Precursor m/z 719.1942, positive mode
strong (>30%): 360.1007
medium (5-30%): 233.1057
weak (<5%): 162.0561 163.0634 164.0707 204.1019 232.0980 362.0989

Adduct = [2M+H]+
Neutral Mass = 359.0924
Formula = C19H18ClNO4
Smiles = CC(C)(Oc1ccc(Cl)cc1)C(=O)Oc1ccc2c(c1)CCC(=O)N2
Instrument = Bruker timsTOF Pro 2
Collision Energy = 40 eV
Ccs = 288.7
